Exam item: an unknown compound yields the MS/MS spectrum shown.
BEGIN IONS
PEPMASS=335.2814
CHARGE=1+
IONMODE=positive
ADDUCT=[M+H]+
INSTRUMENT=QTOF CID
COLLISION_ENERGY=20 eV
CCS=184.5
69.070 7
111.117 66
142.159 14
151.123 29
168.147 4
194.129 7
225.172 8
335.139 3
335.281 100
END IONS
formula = C19H34N4O
smiles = Cc1nn(C)c(C)c1CC(C)NC(=O)N(C)C(C)C1CCCCC1
